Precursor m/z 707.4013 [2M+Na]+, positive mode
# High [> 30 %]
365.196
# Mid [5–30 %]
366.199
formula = C19H26N4O2
instrument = Bruker timsTOF Pro 2
collision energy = 20 eV
ccs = 262.4
